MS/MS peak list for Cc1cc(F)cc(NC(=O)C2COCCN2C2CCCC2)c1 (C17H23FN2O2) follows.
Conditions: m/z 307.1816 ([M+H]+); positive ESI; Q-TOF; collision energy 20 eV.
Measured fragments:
154.1233  100
307.1821  44
86.0608  9
239.1197  5
